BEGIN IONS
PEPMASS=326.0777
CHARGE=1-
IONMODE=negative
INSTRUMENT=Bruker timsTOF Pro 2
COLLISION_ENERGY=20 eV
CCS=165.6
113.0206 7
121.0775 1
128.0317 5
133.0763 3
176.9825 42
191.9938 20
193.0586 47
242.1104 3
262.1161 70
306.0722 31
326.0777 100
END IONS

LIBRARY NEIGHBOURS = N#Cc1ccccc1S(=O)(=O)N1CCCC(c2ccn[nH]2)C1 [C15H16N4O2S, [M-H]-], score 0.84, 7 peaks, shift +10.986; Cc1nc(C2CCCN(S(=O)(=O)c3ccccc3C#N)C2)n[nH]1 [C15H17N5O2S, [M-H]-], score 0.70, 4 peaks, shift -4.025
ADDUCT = [M-H]-
CANDIDATE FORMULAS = C12H17F3NO4P (+0.8 ppm), C14H15F2N3O2S (-1.0 ppm), C11H13F4N3O4 (+2.3 ppm), C10H15F2N3O7 (-8.7 ppm); 69 CHNOPSFCl formulas within 10 ppm
FORMULA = C14H15F2N3O2S
RDBE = 8
GROUPS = sulfonamide; benzene ring; piperidine; imidazole; aryl fluoride
SMILES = O=S(=O)(c1cc(F)cc(F)c1)N1CCCC(c2ncc[nH]2)C1
